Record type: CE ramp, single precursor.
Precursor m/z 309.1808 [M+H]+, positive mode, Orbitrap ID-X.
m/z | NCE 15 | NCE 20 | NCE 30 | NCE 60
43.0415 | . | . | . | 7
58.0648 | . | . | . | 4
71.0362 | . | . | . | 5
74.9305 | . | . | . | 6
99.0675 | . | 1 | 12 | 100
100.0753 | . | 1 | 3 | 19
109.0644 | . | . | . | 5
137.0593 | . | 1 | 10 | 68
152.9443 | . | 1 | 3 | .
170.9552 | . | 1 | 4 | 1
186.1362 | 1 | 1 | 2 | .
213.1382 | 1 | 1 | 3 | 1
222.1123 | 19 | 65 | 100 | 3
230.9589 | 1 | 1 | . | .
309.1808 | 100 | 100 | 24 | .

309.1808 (C16H25N2O4+) is most intense at low collision energy but is overtaken by 99.0675 (C5H9NO+) at high collision energy.
Can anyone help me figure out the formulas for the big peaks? 222.1123 C12H16NO3+, 137.0593 C8H9O2+, 100.0753 C5H10NO+, 99.0675 C5H9NO+
Determine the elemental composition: C16H24N2O4
What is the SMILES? COc1ccc(OCC(=O)NCCCN2CCOCC2)cc1
Library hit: 2-(4-methoxyphenoxy)-N-(3-morpholin-4-ylpropyl)acetamide
